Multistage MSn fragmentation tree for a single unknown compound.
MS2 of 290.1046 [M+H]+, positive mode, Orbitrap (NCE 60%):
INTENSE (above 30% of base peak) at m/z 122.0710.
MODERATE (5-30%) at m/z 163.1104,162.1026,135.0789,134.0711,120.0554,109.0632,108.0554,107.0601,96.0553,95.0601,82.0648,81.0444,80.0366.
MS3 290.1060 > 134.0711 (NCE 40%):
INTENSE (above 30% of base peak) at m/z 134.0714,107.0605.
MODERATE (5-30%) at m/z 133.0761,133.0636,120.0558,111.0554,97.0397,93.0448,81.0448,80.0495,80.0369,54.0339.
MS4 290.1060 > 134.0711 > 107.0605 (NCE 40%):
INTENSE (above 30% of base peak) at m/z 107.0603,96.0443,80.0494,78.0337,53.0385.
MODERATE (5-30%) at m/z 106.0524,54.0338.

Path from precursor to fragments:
C15H17ClN3O+ -(C8H9ClO)-> C7H8N3+ -(CHN)-> C6H7N2+
FORMULA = C15H16ClN3O
SMILES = O(c1ccccc1Cl)C1CCN(c2cnccn2)CC1
